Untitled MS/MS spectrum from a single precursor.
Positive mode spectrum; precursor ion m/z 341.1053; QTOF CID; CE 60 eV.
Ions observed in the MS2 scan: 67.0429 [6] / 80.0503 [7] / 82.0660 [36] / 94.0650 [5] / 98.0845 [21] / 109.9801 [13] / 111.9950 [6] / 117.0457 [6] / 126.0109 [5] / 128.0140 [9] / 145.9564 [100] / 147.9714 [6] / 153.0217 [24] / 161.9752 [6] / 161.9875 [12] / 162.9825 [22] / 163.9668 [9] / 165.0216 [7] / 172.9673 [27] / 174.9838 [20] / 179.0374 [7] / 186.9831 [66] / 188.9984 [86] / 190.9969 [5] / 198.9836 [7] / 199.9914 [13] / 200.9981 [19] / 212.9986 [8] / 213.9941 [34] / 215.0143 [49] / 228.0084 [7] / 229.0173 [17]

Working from [M+H]+: M = 341.1053 - 1.0073 = 340.0980 Da.
Candidates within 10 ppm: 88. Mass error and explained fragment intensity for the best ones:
C10H19ClFN6O2P +0.2 ppm, 84%
C15H18FN2O4P -2.3 ppm, 84%
C11H21ClN4O4S +2.4 ppm, 85%
C10H21N4O5PS +2.9 ppm, 92%
C14H18Cl2N6 +3.0 ppm, 98%
Of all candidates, C14H18Cl2N6 explains the product ions best (+3.0 ppm, RDBE 8).
So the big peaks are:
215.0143 C9H9Cl2N2+, loss of C5H10N4
188.9984 C7H7Cl2N2+, loss of C7H12N4
186.9831 C7H5Cl2N2+, loss of C7H14N4
145.9564 C5H2Cl2N+, loss of C9H17N5
82.0660 C5H8N+, loss of C9H11Cl2N5
Likely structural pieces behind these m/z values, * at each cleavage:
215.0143 *CCN(CC*)c1ncc(Cl)cc1Cl
145.9564 *c1ncc(Cl)cc1Cl
Identified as Cn1cc(CCN2CCN(c3ncc(Cl)cc3Cl)CC2)nn1 (molecular formula C14H18Cl2N6).
